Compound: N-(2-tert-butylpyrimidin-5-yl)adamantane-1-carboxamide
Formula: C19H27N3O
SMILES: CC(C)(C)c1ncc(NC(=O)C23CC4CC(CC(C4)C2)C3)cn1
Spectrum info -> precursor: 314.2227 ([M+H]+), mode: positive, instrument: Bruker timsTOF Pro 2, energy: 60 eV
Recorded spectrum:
strong (>30%): 93.070 [C7H9+] 107.086 [C8H11+] 135.117 [C10H15+]
medium (5-30%): 77.039 79.054 [C6H7+] 81.070 [C6H9+] 91.054 152.119 [C8H14N3+] 153.103 299.199 [C18H25N3O+] 314.223 [C19H28N3O+]
weak (<5%): 67.054 136.088 [C7H10N3+] 137.095 271.205 286.228 [C18H28N3+]
